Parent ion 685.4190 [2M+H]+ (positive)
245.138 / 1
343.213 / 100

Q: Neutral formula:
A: C19H26N4O2
Q: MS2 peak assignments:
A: 343.213 C19H27N4O2+
Q: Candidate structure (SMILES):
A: Cc1nc(C(=O)NC2(C)CCCOC2)nn1-c1ccccc1C(C)C
Q: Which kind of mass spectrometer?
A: Bruker timsTOF Pro 2
Q: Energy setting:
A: 20 eV
Q: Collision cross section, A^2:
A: 265.2
